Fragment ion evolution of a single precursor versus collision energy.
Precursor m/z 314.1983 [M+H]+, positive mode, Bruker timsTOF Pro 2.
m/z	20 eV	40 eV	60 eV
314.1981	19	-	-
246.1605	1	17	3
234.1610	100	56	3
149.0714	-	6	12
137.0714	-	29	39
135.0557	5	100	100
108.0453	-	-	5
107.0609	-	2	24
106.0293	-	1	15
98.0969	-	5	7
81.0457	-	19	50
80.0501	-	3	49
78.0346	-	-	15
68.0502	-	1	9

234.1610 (C13H20N3O+) rules the low-energy spectrum, and 135.0557 (C7H7N2O+) rules the high-energy one.
Formula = C17H23N5O
Smiles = [nH]1ccnc1CN(C)c1ccc(C(=O)N2CCC(C)CC2)cn1
